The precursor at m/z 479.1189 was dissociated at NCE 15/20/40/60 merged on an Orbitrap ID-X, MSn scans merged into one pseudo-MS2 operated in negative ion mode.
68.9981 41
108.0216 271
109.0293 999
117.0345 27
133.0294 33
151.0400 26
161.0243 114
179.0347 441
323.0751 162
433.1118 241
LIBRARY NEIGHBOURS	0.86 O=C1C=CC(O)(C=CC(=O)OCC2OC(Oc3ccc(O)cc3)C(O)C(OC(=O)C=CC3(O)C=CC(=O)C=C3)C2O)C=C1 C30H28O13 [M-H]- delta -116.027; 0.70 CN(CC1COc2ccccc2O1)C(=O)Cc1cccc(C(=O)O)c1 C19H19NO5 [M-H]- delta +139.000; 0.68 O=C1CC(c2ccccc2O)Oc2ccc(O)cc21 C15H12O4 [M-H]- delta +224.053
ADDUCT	[M+HCOO]-
CANDIDATE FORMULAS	C26H18N4OS (+1.3 ppm), C21H22O10 (-1.4 ppm), C10H23F5N6O3S2 (+3.2 ppm); 139 CHNOPSFCl formulas within 5 ppm
FORMULA	C21H22O10
FRAGMENTS	179.0347 C9H7O4-, 109.0293 C6H5O2-, 108.0216 C6H4O2-
CLASS	Lipids and lipid-like molecules > Saccharolipids
GROUPS	ester, ketone, phenol, alcohol, glycoside, benzene ring
SMILES	O=C1C=CC(O)(C=CC(=O)OCC2OC(Oc3ccc(O)cc3)C(O)C(O)C2O)C=C1
NAME	Robustaside D
